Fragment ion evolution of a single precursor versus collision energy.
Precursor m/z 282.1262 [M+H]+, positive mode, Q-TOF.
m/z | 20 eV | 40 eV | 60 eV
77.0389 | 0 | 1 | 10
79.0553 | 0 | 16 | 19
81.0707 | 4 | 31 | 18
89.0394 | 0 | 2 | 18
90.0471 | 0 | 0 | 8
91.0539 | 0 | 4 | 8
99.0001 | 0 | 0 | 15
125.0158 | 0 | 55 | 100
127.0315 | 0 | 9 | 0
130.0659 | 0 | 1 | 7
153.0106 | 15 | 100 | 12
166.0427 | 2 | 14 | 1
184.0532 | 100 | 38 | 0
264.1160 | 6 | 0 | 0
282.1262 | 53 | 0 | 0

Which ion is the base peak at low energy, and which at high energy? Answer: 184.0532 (C9H11ClNO+) and 125.0158 (C7H6Cl+), respectively.
Fragments	184.0532 C9H11ClNO+; 166.0427 C9H9ClN+; 153.0106 C8H6ClO+; 125.0158 C7H6Cl+; 89.0394 C7H5+; 81.0707 C6H9+; 79.0553 C6H7+
Formula	C15H20ClNO2
Smiles	Cc1c(Cl)cccc1C(=O)N(C)C1CCC(O)CC1
